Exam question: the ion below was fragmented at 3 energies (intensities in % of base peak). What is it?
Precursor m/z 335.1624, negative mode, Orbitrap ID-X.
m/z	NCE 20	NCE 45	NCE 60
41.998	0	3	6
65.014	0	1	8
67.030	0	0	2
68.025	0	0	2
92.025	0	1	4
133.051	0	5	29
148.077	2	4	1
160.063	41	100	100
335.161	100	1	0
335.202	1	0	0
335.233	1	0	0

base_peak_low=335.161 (C18H19N6O-); base_peak_high=160.063 (C7H6N5-)
Ion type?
[M-H]-
Fragment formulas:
160.063 C7H6N5-
Best-fit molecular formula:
C18H20N6O
SMILES:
CCc1ccc(C(=O)NCCNc2cc(-n3cccn3)ncn2)cc1
